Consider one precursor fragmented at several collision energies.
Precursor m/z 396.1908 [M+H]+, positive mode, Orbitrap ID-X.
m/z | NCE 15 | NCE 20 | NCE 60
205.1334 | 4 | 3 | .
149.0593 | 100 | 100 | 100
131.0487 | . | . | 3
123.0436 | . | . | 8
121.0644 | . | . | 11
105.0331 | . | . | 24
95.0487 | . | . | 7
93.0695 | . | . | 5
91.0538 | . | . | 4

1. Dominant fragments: 149.0593 C9H9O2+, 121.0644 C8H9O+, 105.0331 C7H5O+
2. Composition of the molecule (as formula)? C22H25N3O4
3. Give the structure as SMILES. O=C(NCc1ccc2c(c1)OCCO2)NC1CCN(C(=O)c2ccccc2)CC1
